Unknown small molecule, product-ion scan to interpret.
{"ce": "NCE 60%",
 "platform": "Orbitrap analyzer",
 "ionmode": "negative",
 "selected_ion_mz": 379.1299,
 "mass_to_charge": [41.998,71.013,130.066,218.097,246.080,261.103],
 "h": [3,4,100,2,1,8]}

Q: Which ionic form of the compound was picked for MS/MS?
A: [M+HCOO]-
Q: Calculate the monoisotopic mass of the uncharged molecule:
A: 334.1317
Q: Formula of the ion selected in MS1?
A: C21H19N2O5-
Q: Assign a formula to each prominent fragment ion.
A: 261.103 C17H13N2O-, 130.066 C9H8N-, 71.013 C3H3O2-
Q: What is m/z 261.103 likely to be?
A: C17H13N2O-
Q: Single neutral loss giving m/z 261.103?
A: C4H6O4
Q: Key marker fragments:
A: 41.998 = cyanate
Q: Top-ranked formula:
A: C20H18N2O3
Q: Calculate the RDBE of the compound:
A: 13
Q: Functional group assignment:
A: carboxylic acid, lactam, benzene ring, indole
Q: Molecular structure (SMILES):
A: Cc1[nH]c2ccccc2c1C1c2ccccc2C(=O)N1CCC(=O)O
